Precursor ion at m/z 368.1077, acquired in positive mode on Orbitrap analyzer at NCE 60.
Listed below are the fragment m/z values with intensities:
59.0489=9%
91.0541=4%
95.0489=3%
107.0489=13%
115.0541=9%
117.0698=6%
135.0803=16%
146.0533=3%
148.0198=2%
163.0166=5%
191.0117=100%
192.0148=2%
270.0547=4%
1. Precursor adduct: [M+H]+
2. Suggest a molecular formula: C17H14BF4NO3
3. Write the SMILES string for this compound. CC1(C)OB(O)c2cc(NC(=O)c3ccc(F)cc3C(F)(F)F)ccc21
4. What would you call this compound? Acoziborole
